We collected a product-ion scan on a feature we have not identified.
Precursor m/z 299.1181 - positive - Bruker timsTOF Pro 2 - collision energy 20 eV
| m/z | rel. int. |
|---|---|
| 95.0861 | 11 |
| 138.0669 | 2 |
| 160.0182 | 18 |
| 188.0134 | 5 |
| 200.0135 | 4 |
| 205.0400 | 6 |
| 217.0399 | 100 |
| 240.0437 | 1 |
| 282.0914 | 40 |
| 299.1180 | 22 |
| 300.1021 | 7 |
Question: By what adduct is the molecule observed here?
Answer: [M+H]+
Question: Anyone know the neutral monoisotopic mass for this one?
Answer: 298.1100
Question: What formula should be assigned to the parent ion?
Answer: C12H19N4O3S+
Question: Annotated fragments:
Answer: 282.0914 C12H16N3O3S+; 217.0399 C6H9N4O3S+; 205.0400 C5H9N4O3S+; 200.0135 C6H6N3O3S+; 188.0134 C5H6N3O3S+; 95.0861 C7H11+
Question: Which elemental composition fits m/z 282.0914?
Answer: C12H16N3O3S+
Question: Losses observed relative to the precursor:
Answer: H3N (ammonia) to 282.0914
Question: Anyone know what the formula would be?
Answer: C12H18N4O3S
Question: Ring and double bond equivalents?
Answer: 6
Question: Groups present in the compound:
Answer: amide, sulfonamide, piperidine, pyrrolidine, pyrazole
Question: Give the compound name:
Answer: 1-(2-{6,6-dimethyl-3-azabicyclo[3.1.0]hexan-3-yl}-2-oxoethyl)-1H-pyrazole-4-sulfonamide
Question: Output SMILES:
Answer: C1C2C(CN1C(=O)Cn1cc(S(N)(=O)=O)cn1)C2(C)C
